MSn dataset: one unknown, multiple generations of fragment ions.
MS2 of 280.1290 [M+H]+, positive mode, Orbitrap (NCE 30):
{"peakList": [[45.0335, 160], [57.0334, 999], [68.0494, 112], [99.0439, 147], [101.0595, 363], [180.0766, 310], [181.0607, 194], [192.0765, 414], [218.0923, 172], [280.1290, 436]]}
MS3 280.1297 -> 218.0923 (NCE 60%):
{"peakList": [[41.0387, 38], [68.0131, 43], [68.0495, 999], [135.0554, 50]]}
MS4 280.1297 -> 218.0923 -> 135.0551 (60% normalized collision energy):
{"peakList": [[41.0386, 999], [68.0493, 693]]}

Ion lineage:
C13H18N3O4+ -(C2H6O2)-> C11H12N3O2+ -(C4H5NO)-> C7H7N2O+
Question: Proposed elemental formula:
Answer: C13H17N3O4
Question: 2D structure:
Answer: O=C(NCC1COCCO1)c1cc(=O)[nH]c(C2CC2)n1
